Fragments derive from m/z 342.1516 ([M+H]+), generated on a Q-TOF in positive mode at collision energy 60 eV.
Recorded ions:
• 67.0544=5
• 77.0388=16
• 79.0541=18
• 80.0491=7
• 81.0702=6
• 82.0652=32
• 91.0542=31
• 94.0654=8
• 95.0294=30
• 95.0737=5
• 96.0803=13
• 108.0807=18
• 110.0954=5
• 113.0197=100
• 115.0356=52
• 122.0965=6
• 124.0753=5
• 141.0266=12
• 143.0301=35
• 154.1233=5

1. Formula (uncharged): C17H21F2NO4
2. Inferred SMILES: N1(C(=O)COc2cc(F)cc(F)c2)CCC(O)(C2CCOC2)CC1
